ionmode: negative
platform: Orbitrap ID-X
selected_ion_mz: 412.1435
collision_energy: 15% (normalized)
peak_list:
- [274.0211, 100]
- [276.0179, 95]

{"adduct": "[M+Cl]-", "neutral_mass": "377.1739", "candidate_formulas": "C22H23N3O3 (+0.4 ppm), C16H28ClF4NO2 (-1.0 ppm), C12H21F2N9O3 (+1.5 ppm), C12H30ClFN5O3P (-4.7 ppm); 33 CHNOPSFCl formulas within 5 ppm", "formula": "C22H23N3O3", "smiles": "O=C1Cc2cc(CCCC(=O)Nc3ccccc3N3CCCC3=O)ccc2N1"}
